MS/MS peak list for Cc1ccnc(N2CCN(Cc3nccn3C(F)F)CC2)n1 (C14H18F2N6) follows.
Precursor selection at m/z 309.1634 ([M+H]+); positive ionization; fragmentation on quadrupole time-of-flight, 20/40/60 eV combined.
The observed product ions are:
+++ (30-100%)	136.087 162.103 191.130
++ (5-30%)	93.045 110.072 309.164
+ (0-5%)	82.066 134.072 147.079 148.087 160.087 176.106
Ion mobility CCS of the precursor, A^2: 172.0
